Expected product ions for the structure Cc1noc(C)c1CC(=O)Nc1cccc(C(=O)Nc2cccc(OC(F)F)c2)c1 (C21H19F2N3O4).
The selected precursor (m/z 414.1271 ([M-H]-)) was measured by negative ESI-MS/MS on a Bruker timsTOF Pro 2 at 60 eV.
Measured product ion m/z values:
       m/z  intensity        Ion
--------------------------------
    67.019          5     C4H3O-
    83.049          2
   108.040          9
   108.044          5    C6H6NO-
   134.026        100
   137.024         12
   186.056          6
   227.082         65 C13H11N2O2-
   235.049          4
   236.032          4
   303.055          3
Ion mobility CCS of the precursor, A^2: 203.7
